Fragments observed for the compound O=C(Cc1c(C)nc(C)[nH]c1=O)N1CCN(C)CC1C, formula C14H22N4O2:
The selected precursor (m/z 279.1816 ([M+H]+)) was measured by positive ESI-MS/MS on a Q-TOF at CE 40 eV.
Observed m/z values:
137.0719 100
115.1239 10
96.0454 6
165.0660 2
Collision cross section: 230.1
